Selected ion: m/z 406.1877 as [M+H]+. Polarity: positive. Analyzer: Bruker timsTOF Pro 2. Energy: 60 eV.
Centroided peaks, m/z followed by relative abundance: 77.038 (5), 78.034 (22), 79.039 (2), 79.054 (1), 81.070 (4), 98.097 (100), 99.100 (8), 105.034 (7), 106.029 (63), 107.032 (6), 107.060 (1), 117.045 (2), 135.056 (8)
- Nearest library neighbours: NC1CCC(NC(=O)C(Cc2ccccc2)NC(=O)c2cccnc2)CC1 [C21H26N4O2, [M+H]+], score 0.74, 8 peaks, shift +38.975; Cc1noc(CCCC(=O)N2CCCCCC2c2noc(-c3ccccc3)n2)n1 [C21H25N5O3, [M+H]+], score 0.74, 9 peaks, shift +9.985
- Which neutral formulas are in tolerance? C22H23N5O3 (+0.8 ppm), C12H21F6N9 (-4.9 ppm), C14H30F3N5OS2 (-9.8 ppm); 106 CHNOPSFCl formulas within 10 ppm
- What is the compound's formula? C22H23N5O3
- Compound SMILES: C1CCCC(c2noc(-c3ccccc3)n2)N(C(=O)CNC(=O)c2cccnc2)C1
